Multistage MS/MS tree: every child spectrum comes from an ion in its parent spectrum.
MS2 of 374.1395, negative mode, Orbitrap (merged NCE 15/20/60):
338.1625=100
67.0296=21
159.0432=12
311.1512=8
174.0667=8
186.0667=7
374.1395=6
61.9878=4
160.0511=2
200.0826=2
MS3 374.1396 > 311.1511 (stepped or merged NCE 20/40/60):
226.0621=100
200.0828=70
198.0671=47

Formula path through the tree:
C18H21ClN5O2- -(CH2ClN)-> C17H19N4O2-
1. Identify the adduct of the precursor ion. [M+Cl]-
2. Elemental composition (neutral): C18H21N5O2
3. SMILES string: COc1cccc2c(NC3CC(Cn4ccnc4)CC3O)ncnc12
